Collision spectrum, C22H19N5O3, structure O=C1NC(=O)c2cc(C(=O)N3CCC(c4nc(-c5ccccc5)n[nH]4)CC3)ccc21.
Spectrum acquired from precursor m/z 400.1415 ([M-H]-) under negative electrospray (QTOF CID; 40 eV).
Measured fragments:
400.1426  81 (C22H18N5O3-);
398.1252  11;
372.1454  29 (C21H18N5O2-);
225.1144  14 (C13H13N4-);
210.1036  14 (C13H12N3-);
198.1039  100 (C12H12N3-);
189.0303  11 (C9H5N2O3-);
146.0249  37 (C8H4NO2-)
